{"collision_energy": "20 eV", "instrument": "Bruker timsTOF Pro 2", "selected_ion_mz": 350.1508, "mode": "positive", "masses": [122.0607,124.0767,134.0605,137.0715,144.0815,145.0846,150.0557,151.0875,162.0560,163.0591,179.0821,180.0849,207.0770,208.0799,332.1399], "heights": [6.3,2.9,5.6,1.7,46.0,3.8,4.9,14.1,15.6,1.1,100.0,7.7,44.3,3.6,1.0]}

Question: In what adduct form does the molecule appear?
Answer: [M+H]+
Question: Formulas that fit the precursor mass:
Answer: C14H25Cl2N5O (-0.3 ppm), C20H19N3O3 (+2.5 ppm), C12H23N5O5S (+4.4 ppm); 65 CHNOPSFCl formulas within 10 ppm
Question: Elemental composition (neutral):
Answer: C20H19N3O3
Question: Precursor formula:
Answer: C20H20N3O3+
Question: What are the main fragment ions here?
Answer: 207.0770 C10H11N2O3+; 179.0821 C9H11N2O2+; 144.0815 C10H10N+
Question: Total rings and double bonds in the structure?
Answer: 13
Question: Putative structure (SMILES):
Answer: O=C(CNC(=O)c1noc2c1CCCC2)Nc1cccc2ccccc12
